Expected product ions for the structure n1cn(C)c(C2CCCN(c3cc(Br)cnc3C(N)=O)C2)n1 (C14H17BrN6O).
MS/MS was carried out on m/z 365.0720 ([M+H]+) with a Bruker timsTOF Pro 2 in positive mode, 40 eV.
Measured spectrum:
| m/z | rel. int. | ion |
|---|---|---|
| 110.072 | 100 | C5H8N3+ |
| 136.087 | 38 | C7H10N3+ |
| 348.045 | 31 | C14H15BrN5O+ |
| 320.051 | 13 | C13H15BrN5+ |
| 246.988 | 10 | C11H8BrN2+ |
CCS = 173.2
